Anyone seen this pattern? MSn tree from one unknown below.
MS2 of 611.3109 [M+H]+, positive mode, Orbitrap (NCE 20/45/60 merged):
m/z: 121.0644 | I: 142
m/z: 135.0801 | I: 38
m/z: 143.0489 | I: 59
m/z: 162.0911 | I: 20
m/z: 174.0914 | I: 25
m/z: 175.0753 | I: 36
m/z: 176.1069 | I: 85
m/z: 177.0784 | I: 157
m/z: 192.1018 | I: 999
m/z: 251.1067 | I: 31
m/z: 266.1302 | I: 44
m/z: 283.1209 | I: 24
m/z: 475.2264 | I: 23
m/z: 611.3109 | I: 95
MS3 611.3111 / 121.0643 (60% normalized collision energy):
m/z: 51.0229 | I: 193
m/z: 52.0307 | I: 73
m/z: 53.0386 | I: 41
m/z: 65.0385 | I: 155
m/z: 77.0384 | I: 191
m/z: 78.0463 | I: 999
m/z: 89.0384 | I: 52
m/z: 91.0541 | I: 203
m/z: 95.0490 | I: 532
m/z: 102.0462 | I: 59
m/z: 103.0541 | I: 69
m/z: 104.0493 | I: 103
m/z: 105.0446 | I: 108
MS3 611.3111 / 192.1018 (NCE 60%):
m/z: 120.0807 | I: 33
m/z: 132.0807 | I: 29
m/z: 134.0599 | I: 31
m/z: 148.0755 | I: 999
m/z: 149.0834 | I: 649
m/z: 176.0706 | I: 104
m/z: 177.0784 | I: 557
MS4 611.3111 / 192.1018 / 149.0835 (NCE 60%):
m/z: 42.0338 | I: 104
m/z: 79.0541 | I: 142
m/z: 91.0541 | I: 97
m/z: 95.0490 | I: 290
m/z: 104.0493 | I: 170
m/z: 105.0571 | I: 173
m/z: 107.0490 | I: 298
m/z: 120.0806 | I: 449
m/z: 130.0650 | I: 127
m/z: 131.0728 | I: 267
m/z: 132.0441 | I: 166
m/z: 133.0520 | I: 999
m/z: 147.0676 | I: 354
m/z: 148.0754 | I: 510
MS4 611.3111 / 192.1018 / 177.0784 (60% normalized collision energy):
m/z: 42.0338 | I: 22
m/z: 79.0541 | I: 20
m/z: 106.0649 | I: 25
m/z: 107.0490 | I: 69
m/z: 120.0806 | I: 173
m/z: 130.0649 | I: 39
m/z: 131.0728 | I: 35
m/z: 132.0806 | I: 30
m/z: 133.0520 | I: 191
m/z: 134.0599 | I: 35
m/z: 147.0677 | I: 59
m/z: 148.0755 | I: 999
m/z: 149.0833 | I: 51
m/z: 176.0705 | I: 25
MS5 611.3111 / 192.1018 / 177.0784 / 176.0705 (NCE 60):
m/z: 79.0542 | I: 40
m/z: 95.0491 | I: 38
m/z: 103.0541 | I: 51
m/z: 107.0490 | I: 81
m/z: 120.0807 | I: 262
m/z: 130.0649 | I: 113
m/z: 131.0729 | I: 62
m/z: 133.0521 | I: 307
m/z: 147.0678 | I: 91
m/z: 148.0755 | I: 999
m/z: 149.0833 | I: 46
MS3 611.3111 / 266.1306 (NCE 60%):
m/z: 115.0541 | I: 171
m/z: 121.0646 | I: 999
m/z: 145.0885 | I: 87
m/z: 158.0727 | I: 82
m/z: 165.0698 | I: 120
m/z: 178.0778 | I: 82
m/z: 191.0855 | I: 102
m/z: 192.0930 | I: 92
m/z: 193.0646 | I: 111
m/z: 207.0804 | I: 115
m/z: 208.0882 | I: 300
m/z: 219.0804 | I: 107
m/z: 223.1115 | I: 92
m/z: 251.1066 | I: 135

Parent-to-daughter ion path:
C37H43N2O6+, minus C29H34N2O5 gives C8H9O+
C37H43N2O6+, minus C26H29NO4 gives C11H14NO2+, minus C2H3O gives C9H11NO+
C37H43N2O6+, minus C26H29NO4 gives C11H14NO2+, minus CH3 gives C10H11NO2+, minus H gives C10H10NO2+
C37H43N2O6+, minus C19H25N2O4 gives C18H18O2+
FORMULA	C37H42N2O6
NAME	Isoliensinine
SMILES	COc1ccc(CC2c3cc(Oc4cc(CC5c6cc(O)c(OC)cc6CCN5C)ccc4O)c(OC)cc3CCN2C)cc1
MAIN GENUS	Nelumbo
